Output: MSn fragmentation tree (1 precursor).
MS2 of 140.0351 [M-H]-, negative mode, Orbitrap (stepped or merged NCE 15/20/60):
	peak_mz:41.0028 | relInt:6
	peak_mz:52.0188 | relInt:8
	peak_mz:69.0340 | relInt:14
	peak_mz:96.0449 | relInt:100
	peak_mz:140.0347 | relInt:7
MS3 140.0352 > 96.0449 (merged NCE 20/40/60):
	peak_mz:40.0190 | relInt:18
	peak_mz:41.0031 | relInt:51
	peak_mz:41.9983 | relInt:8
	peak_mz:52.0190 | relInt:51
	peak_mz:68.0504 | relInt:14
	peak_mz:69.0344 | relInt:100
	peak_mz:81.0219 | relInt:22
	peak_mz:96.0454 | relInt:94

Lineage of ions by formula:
C6H6NO3- -(CO2)-> C5H6NO-
- Which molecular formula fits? C6H7NO3
- Enter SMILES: CCc1ncoc1C(=O)O
- Proper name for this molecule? 4-ETHYL-1,3-OXAZOLE-5-CARBOXYLIC ACID
